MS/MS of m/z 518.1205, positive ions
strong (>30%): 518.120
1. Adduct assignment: [M+H]+
2. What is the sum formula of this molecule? C25H14F7N5
3. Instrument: Orbitrap ID-X
4. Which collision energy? NCE 20
